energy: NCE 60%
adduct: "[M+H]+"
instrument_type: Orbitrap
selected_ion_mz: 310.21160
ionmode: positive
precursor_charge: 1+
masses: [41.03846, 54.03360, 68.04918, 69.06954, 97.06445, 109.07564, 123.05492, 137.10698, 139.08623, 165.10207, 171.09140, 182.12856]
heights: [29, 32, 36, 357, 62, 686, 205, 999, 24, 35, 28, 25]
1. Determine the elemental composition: C16H27N3O3
2. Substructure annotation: ester, amide, methoxy, pyrazole
3. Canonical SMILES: CCn1nc(C)c(CC(=O)NC(C)(C)CCC(=O)OC)c1C
